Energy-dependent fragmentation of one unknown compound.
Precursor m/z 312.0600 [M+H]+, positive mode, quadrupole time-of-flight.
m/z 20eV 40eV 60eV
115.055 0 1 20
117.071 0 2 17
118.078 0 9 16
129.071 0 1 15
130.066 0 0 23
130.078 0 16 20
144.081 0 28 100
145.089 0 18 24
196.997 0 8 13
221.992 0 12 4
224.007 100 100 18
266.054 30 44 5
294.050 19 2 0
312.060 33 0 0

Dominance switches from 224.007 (C10H11BrN+) to 144.081 (C10H10N+) across the collision energy range.
fragments: 294.050 C14H17BrNO+; 266.054 C13H17BrN+; 224.007 C10H11BrN+; 221.992 C10H9BrN+; 196.997 C9H10Br+; 145.089 C10H11N+; 144.081 C10H10N+; 130.078 C10H10+
formula: C14H18BrNO2
smiles: c1(C)cc(Br)c2c(c1)CN(C(=O)C(C)(C)O)CC2
